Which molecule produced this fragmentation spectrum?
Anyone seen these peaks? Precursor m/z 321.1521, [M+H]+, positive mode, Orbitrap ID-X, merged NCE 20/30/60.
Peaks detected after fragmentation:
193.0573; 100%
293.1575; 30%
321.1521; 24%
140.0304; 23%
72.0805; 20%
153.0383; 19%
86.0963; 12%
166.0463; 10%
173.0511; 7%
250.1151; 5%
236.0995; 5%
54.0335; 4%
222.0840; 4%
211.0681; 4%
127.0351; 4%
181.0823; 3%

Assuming [M+H]+, what neutral mass results? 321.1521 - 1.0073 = 320.1448 Da.
19 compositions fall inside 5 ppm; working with C16H18F2N4O (-0.1 ppm; RDBE 9).
Given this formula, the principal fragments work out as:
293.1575 C15H19F2N4+, loss of carbon monoxide (CO)
250.1151 C13H14F2N3+, loss of C3H5NO
236.0995 C12H12F2N3+, loss of C4H7NO
222.0840 C11H10F2N3+, loss of C5H9NO
193.0573 C10H7F2N2+, loss of C6H12N2O
173.0511 C10H6FN2+, loss of C6H13FN2O
86.0963 C5H12N+, loss of C11H7F2N3O
72.0805 C4H10N+, loss of C12H9F2N3O
54.0335 C3H4N+, loss of C13H15F2N3O
Here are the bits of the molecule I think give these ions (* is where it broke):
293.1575 *CN(Cc1ccn(-c2c(F)cccc2F)n1)CC(C)N(*)C
250.1151 *C(C)CN(*)Cc1ccn(-c2c(F)cccc2F)n1
236.0995 *CN(C*)Cc1ccn(-c2c(F)cccc2F)n1
193.0573 *Cc1ccn(-c2c(F)cccc2F)n1
Assigned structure c1(F)cccc(F)c1-n1ccc(CN2CC(=O)N(C)C(C)C2)n1; molecular formula C16H18F2N4O.
Can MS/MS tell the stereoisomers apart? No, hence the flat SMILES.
